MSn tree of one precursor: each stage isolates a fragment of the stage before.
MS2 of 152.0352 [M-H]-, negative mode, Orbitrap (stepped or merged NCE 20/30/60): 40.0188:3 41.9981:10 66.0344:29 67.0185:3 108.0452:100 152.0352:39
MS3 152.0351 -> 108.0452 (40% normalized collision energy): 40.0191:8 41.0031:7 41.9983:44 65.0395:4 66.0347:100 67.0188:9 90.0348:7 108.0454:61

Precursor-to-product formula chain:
C7H6NO3- -(CO2)-> C6H6NO-
1. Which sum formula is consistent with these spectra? C7H7NO3
2. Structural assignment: Cc1ccc(C(=O)O)c(=O)[nH]1
3. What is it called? 2-Hydroxy-6-methylnicotinic acid
